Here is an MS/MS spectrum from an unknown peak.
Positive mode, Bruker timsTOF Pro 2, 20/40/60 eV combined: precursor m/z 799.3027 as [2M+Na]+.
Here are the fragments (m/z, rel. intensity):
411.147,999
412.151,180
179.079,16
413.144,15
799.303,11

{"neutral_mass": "388.1569", "precursor_ion": "C38H48N8NaO6S2+", "formula": "C19H24N4O3S", "rdbe": "10", "groups": "amide, tertiary amine, benzene ring, morpholine, thiazole", "smiles": "CNC(=O)C1CN(CC(=O)Nc2ncc(Cc3cccc(C)c3)s2)CCO1"}
